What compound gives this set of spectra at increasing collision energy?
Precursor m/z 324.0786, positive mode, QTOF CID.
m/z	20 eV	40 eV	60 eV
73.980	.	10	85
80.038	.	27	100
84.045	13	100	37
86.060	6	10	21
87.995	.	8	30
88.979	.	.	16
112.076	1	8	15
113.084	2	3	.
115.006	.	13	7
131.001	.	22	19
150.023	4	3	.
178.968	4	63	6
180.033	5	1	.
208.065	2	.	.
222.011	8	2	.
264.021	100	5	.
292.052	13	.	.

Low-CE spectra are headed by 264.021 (C8H11ClN3O3S+); high-CE spectra are headed by 80.038 (C4H4N2+).
Which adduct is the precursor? [M+H]+. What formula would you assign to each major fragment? 292.052 C10H15ClN3O3S+, 264.021 C8H11ClN3O3S+, 178.968 C4H4ClN2O2S+, 112.076 C6H10NO+, 86.060 C4H8NO+, 84.045 C4H6NO+, 80.038 C4H4N2+. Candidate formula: C11H18ClN3O4S. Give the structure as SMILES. COCCC1COCCN1S(=O)(=O)c1c(Cl)cnn1C.
